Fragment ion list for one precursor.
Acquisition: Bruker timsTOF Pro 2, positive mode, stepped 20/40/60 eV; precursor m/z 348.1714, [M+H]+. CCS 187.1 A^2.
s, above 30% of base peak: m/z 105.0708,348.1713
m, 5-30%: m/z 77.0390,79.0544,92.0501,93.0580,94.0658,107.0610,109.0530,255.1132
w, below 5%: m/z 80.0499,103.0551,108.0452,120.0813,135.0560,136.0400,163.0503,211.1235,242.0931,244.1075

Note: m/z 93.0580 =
C6H7N+
If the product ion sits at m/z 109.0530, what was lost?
C15H15N2O
Characteristic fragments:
77.0390 = phenyl
Which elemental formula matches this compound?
C21H21N3O2
Resolved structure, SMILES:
Cc1ccccc1CN(Cc1cccnc1)C(=O)c1ccn(C)c(=O)c1
Compound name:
1-methyl-N-[(2-methylphenyl)methyl]-2-oxo-N-[(pyridin-3-yl)methyl]-1,2-dihydropyridine-4-carboxamide
